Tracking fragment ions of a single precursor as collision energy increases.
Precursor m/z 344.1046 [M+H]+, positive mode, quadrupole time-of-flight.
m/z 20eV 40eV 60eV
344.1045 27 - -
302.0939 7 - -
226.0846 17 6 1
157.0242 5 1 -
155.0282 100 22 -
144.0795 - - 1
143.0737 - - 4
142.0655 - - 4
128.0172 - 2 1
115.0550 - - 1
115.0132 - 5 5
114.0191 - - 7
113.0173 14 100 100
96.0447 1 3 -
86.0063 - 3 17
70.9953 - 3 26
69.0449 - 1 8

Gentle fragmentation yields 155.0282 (C6H7N2OS+) as the main ion, while stronger fragmentation makes 113.0173 (C4H5N2S+) the main ion.
FRAGMENTS	155.0282 C6H7N2OS+, 113.0173 C4H5N2S+, 86.0063 C3H4NS+
FORMULA	C15H16F3N3OS
SMILES	CC(=O)Nc1nc(CNc2ccccc2CCC(F)(F)F)cs1
